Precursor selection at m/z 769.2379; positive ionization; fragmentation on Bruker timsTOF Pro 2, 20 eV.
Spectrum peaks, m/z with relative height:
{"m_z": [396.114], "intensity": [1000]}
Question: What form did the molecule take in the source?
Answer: [2M+Na]+
Question: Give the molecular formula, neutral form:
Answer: C19H17F2N3O3
